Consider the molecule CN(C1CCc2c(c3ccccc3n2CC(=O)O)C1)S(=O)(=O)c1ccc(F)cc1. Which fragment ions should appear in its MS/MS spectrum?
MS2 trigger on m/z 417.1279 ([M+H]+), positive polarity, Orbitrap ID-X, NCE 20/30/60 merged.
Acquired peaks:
119.085	3
120.089	2
123.035	3
157.089	2	C11H11N+
158.991	3	C6H4FO2S+
167.073	5
168.081	22	C12H10N+
169.089	37
170.097	5	C12H12N+
179.023	2
180.081	8	C13H10N+
182.097	16	C13H12N+
200.107	2	C13H14NO+
228.049	2	C10H11FNO2S+
228.102	100	C14H14NO2+
239.026	3
